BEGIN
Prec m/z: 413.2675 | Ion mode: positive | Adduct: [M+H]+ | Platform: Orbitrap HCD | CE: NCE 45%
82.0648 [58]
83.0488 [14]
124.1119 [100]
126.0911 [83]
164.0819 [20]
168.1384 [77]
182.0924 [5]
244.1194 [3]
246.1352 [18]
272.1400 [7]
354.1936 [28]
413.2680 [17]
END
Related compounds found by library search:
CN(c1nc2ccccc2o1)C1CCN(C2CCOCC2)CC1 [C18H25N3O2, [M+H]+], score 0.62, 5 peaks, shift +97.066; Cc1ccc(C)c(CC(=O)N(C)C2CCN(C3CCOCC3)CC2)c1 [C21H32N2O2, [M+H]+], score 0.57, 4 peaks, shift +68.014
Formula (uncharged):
C22H32N6O2
State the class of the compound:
Organoheterocyclic compounds / Piperidines
Write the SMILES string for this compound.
CC(C)N1CCC(CC(=O)N2CCc3c(c(-c4nc(C5CC5)no4)nn3C)C2)CC1
